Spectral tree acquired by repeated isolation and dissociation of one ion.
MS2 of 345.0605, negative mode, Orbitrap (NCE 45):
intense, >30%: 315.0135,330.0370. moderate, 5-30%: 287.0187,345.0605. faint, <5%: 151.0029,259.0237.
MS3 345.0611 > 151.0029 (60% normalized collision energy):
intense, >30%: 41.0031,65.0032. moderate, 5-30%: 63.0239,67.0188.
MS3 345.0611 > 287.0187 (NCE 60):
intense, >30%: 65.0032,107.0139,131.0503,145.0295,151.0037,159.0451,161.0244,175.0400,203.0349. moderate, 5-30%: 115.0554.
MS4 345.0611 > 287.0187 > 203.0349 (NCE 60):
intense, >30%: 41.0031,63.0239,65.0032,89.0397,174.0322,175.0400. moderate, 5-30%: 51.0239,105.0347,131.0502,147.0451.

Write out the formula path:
C17H13O8- -(C3H6O)-> C14H7O7-
What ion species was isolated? [M-H]-. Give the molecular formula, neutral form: C17H14O8. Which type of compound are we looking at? Phenylpropanoids and polyketides / Flavonoids. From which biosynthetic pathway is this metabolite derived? Shikimates and Phenylpropanoids > Flavonoids. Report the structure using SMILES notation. COc1cc(-c2oc3cc(O)cc(O)c3c(=O)c2O)cc(OC)c1O. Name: Syringetin. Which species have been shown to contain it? Pinus halepensis, Pinus brutia.
